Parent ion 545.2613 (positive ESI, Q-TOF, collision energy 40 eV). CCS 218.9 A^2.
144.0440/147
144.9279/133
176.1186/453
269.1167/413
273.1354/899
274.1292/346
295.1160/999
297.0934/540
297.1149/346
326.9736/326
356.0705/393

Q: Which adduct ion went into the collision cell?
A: [2M+H]+
Q: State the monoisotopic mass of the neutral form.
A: 272.1273
Q: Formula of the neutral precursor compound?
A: C14H16N4O2
Q: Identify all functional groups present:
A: amide, methoxy, benzene ring, pyrrolidine
Q: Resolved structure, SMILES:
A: COC1CCN(C(=O)c2cccc(-n3ccnn3)c2)C1
